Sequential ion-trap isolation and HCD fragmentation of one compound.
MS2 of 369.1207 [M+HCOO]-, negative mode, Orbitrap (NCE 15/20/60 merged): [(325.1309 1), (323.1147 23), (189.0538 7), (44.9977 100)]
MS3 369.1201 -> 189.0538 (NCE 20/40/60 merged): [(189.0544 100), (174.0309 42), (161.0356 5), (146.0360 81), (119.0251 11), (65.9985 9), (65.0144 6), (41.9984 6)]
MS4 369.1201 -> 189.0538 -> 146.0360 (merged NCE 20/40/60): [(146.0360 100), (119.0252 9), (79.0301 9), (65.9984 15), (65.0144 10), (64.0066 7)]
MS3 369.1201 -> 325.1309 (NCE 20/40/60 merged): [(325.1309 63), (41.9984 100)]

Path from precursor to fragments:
C18H17N4O5- -(C9H10NO3)-> C9H7N3O2- -(C2H3O)-> C7H4N3O-
C18H17N4O5- -(CO2)-> C17H17N4O3-
1. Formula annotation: C17H16N4O3
2. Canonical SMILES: C(N)(=O)c1ccc(CNC(=O)c2cn(C)nc2-c2ccoc2)cc1
3. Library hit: N-[(4-carbamoylphenyl)methyl]-3-(furan-3-yl)-1-methyl-1H-pyrazole-4-carboxamide
